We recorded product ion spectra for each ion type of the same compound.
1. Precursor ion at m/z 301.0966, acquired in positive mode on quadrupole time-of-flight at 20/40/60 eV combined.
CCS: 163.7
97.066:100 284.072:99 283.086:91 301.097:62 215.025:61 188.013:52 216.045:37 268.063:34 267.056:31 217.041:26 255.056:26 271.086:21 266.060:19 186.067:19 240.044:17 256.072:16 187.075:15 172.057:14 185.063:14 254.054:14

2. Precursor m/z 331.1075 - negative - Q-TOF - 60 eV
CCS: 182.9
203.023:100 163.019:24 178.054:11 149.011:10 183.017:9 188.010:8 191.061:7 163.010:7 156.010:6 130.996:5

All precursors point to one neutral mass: 332.1155 from 301.0966 as [M+H-CH3OH]+, 332.1148 from 331.1075 as [M-H]-.
Formula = C15H16F4N2O2
Fragments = from the [M+H-CH3OH]+ precursor, 284.072 C14H10F4NO+; 283.086 C14H11F4N2+; 268.063 C13H8F4N2+; 216.045 C10H6F4N+; 97.066 C6H9O+
Smiles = COC1(CNc2cc(C(F)(F)F)c(F)cc2C#N)CCOCC1
